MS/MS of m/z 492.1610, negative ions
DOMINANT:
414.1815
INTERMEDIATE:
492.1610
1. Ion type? [M-H]-
2. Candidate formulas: C14H30F2N7O6PS (-0.2 ppm), C19H33ClN5O4PS (+0.7 ppm), C26H27N3O5S (+2.3 ppm); 155 CHNOPSFCl formulas within 5 ppm
3. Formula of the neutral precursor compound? C26H27N3O5S
4. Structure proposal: CS(=O)(=O)N(Cc1ccccc1)c1ccccc1C(=O)Nc1ccccc1C(=O)N1CCOCC1
5. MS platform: Orbitrap ID-X
6. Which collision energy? NCE 15
